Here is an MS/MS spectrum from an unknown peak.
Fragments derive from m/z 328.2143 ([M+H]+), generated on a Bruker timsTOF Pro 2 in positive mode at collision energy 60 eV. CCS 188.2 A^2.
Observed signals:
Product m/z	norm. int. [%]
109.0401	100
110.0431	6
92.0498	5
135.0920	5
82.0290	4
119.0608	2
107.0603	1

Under [M+H]+, neutral M equals 328.2143 - 1.0073 = 327.2070 Da.
10 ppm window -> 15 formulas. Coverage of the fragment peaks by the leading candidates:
C15H26FN5O2 -0.1 ppm, 95%
C16H30N3O2P -1.7 ppm, 95%
C18H25N5O +3.4 ppm, 95%
Tie-break: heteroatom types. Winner C18H25N5O (+3.4 ppm, RDBE 9); runner-up C15H26FN5O2 needs more element kinds.
Can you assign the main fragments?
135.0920 C8H11N2+, loss of C10H15N3O
109.0401 C5H5N2O+, loss of C13H21N3
92.0498 C6H6N+, loss of C12H20N4O
The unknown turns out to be 1-cyclopentyl-N-{[3-(dimethylamino)pyridin-2-yl]methyl}-5-methyl-1H-pyrazole-4-carboxamide; its formula is C18H25N5O and its SMILES is c1ccnc(CNC(=O)c2cnn(C3CCCC3)c2C)c1N(C)C.
Caveat: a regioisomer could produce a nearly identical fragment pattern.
